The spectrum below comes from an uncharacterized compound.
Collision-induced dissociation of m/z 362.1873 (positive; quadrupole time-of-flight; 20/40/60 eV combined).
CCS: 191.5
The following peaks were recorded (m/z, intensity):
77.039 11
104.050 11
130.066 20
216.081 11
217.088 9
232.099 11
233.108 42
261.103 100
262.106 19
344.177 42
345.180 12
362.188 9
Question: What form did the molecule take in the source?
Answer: [M+H]+
Question: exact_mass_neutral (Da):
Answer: 361.1790
Question: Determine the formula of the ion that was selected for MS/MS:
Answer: C22H24N3O2+
Question: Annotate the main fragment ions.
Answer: 344.177 C22H22N3O+; 261.103 C17H13N2O+; 233.108 C16H13N2+
Question: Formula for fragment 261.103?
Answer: C17H13N2O+
Question: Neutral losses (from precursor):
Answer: H2O (water) to 344.177
Question: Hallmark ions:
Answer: 77.039 = phenyl
Question: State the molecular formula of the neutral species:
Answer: C22H23N3O2
Question: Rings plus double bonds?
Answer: 13
Question: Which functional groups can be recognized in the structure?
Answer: amide, alcohol, benzene ring, pyrazole
Question: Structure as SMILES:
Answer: Cc1ccccc1-c1nn(-c2ccccc2)cc1C(=O)NCC1(CO)CC1
